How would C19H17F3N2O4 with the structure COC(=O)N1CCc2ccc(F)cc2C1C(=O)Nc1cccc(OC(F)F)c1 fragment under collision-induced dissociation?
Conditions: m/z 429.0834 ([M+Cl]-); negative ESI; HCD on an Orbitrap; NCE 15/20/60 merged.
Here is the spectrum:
over 30%: [148.0561 [C9H7FN-], 361.0800 [C18H12F3N2O3-], 393.1065 [C19H16F3N2O4-]]
5 to 30%: [52.0187 [C3H2N-], 176.0510]
up to 5%: [95.0297 [C6H4F-], 121.0453 [C8H6F-], 133.0452 [C9H6F-], 134.0240 [C7H4NO2-], 146.0404 [C9H5FN-], 208.0775 [C11H11FNO2-]]
